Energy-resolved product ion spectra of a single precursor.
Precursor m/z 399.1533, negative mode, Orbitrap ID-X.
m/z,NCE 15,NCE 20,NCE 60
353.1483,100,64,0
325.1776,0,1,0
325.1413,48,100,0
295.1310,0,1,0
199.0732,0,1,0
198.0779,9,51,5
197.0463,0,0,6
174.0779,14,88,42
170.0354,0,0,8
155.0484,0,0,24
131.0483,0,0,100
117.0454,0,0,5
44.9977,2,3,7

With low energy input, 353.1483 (C16H17N8O2-) is the prominent product ion; with high energy input, 131.0483 (C7H5N3-) is.
1. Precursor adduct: [M+HCOO]-
2. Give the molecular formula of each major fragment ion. 353.1483 C16H17N8O2-; 131.0483 C7H5N3-
3. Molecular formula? C16H18N8O2
4. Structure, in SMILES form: Cn1nnnc1-c1cccc(NC(=O)c2cn(CC3(C)COC3)nn2)c1
